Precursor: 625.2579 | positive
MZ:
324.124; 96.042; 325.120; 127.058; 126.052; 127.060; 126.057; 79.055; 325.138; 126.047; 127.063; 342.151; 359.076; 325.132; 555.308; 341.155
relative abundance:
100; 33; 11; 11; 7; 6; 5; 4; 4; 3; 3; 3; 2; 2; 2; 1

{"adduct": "[2M+Na]+", "formula": "C14H23NO4S", "groups": "alcohol; sulfonamide; benzene ring", "smiles": "Cc1cc(C)c(C)c(S(=O)(=O)N(CCO)CCO)c1C", "instrument": "Bruker timsTOF Pro 2", "collision_energy": "60 eV", "ccs": "244.6"}
